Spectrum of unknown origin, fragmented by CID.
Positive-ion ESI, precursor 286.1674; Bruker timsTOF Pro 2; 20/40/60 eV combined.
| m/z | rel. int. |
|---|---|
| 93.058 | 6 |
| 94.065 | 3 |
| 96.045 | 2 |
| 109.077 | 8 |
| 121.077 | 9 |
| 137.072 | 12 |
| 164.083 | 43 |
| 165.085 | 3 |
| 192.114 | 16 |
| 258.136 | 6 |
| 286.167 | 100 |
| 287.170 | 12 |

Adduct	[M+H]+
Fragments	258.136 C13H16N5O+; 192.114 C10H14N3O+; 164.083 C8H10N3O+; 137.072 C7H9N2O+; 121.077 C7H9N2+; 109.077 C6H9N2+
Formula	C15H19N5O
Groups	aniline nitrogen; pyridine; piperazine; pyrimidine
Smiles	CCOc1cc(N2CCN(c3ccncc3)CC2)ncn1
Name	4-ethoxy-6-[4-(pyridin-4-yl)piperazin-1-yl]pyrimidine
